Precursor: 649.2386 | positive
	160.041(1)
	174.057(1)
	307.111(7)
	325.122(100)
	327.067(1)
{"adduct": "[2M+H]+", "formula": "C15H20N2O4S", "smiles": "CC1CN(C(=O)NCc2cccc(C(=O)O)c2)CCS(=O)C1", "instrument": "Bruker timsTOF Pro 2", "collision_energy": "20 eV", "ccs": "228.7"}
